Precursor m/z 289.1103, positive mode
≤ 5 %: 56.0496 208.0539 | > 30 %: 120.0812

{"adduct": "[M+H-H2O]+", "candidate_formulas": "C16H19ClN2O2 (+0.3 ppm), C8H21Cl2FN6O (-0.7 ppm), C14H15FN4O3 (+2.5 ppm), C13H20ClFN2O3 (-3.5 ppm); 21 CHNOPSFCl formulas within 5 ppm", "formula": "C16H19ClN2O2", "smiles": "c1ccn(C)c1C(O)CCNC(=O)Cc1ccccc1Cl", "instrument": "Orbitrap ID-X", "collision_energy": "15% (normalized)"}
